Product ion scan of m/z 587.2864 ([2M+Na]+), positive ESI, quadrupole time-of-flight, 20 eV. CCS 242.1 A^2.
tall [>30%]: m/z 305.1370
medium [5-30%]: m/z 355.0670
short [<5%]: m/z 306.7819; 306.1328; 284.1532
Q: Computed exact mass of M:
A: 282.1481
Q: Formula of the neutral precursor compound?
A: C16H18N4O
Q: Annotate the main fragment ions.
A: 305.1370 C16H18N4NaO+
Q: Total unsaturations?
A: 10
